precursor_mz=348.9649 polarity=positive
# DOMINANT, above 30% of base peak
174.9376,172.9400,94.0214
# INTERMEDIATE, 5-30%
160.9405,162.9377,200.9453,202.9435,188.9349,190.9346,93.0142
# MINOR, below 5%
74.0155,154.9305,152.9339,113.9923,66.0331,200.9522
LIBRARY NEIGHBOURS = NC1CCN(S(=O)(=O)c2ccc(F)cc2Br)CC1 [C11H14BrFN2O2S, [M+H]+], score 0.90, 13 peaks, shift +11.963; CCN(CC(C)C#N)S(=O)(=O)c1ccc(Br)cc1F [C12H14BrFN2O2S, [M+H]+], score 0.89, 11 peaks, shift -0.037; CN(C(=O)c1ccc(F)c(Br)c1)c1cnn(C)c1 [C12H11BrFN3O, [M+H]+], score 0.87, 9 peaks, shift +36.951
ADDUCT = [M+H]+
NEUTRAL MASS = 347.9580
FORMULA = C11H10BrFN2O3S
SMILES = C#CCC(NS(=O)(=O)c1ccc(F)cc1Br)C(N)=O
INSTRUMENT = Bruker timsTOF Pro 2
COLLISION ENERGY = 60 eV
CCS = 161.3
